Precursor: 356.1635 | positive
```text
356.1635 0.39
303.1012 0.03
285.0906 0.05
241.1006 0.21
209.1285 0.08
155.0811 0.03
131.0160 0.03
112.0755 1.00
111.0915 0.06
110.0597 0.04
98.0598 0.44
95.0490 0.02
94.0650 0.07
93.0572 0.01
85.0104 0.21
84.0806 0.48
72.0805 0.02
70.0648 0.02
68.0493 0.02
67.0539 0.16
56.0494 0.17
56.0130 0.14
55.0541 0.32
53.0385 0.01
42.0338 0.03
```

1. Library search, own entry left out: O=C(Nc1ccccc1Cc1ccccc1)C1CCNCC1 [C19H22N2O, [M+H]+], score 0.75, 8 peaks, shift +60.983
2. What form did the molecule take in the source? [M+H]+
3. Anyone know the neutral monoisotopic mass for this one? 355.1566
4. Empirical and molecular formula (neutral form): C16H25N3O4S
5. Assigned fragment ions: 241.1006 C11H17N2O2S+; 112.0755 C6H10NO+; 98.0598 C5H8NO+; 84.0806 C5H10N+; 55.0541 C4H7+
6. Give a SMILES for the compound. O=C(NC1CSC(C(=O)O)C1)C1CCN(C(=O)N2CCCC2)CC1
7. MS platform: Orbitrap ID-X, MSn scans merged into one pseudo-MS2
8. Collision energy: stepped or merged NCE 20/30/40/60
